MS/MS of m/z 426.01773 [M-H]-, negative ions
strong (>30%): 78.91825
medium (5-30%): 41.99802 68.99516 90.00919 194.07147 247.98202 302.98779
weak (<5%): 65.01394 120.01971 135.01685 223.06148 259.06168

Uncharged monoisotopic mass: 427.0256. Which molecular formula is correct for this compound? C16H13BrF3N5O. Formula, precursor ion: C16H12BrF3N5O-. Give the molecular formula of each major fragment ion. 302.98779 C12H8BrN4O-; 247.98202 C10H7BrN3-; 78.91825 Br-; 68.99516 CF3-; 41.99802 CNO-. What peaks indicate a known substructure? 78.91825 = bromide, 41.99802 = cyanate. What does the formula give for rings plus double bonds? 11. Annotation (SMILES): N#CCNC(=O)c1nn2c(c1Br)NC(c1ccccc1)CC2C(F)(F)F. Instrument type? Orbitrap ID-X. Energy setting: 60% (normalized).
